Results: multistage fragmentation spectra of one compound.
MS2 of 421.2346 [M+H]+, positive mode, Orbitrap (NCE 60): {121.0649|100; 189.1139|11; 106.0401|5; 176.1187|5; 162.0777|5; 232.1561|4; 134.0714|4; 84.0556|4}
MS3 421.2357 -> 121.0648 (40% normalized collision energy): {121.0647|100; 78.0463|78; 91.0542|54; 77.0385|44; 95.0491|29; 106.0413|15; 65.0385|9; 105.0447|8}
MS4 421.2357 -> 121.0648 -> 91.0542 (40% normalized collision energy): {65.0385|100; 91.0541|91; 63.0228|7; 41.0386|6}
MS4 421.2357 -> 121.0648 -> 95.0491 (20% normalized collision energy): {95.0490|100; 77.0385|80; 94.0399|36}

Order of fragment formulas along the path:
C23H29N6O2+ -(C15H20N6O)-> C8H9O+ -(CH2O)-> C7H7+
C23H29N6O2+ -(C15H20N6O)-> C8H9O+ -(C2H2)-> C6H7O+
formula	C23H28N6O2
smiles	COc1ccc(CCC(=O)Nc2cnn(-c3ncncc3N3CCC(C)CC3)c2)cc1
name	3-(4-METHOXYPHENYL)-N-{1-[5-(4-METHYLPIPERIDIN-1-YL)PYRIMIDIN-4-YL]-1H-PYRAZOL-4-YL}PROPANAMIDE
